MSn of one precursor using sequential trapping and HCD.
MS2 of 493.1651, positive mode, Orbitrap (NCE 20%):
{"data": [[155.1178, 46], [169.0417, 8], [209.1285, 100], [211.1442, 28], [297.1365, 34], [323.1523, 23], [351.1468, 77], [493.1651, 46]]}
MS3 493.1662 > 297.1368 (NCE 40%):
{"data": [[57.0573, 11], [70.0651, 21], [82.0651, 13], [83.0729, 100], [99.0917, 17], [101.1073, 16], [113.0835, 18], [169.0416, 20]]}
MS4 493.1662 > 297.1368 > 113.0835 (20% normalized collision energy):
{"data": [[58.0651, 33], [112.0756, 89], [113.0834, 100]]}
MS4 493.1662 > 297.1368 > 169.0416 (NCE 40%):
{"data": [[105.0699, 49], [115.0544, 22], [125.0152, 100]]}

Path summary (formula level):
C25H31Cl2N2O4+ -(C10H9ClO2)-> C15H22ClN2O2+ -(C9H11ClNO)-> C6H11NO+
C25H31Cl2N2O4+ -(C10H9ClO2)-> C15H22ClN2O2+ -(C6H12N2O)-> C9H10ClO+
So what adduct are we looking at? [M+H]+
What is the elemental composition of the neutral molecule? C25H30Cl2N2O4
Best-matching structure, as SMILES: Cc1cc(Cl)ccc1OC(C)C(=O)N1CCCN(C(=O)C(C)Oc2ccc(Cl)cc2C)CC1
